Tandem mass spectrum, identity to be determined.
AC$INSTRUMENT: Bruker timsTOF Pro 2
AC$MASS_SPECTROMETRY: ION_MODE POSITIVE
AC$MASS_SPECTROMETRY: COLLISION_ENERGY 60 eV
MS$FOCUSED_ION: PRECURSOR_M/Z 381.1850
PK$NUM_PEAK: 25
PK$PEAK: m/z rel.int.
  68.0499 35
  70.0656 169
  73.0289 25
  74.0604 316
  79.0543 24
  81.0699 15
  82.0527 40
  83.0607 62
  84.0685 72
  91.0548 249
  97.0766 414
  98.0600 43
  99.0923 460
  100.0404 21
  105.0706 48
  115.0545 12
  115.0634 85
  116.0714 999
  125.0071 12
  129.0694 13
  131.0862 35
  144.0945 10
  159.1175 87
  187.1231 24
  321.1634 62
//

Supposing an [M+H]+ ion, M works out to 381.1850 - 1.0073 = 380.1777 Da.
79 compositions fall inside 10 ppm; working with C19H28N2O4S (+2.0 ppm; RDBE 7).
Breaking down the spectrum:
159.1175 C12H15+, loss of C7H14N2O4S
116.0714 C5H10NO2+, loss of C14H19NO2S
115.0634 C5H9NO2+, loss of C14H20NO2S
99.0923 C5H11N2+, loss of C14H18O4S
97.0766 C5H9N2+, loss of C14H20O4S
91.0548 C7H7+, loss of C12H22N2O4S; benzyl/tropylium
84.0685 C4H8N2+, loss of C15H21O4S
74.0604 C3H8NO+, loss of C16H21NO3S
70.0656 C4H8N+, loss of C15H21NO4S
Structure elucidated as O=C(O)CCN1CCN(S(=O)(=O)c2ccc(C3CCCCC3)cc2)CC1; its formula is C19H28N2O4S.
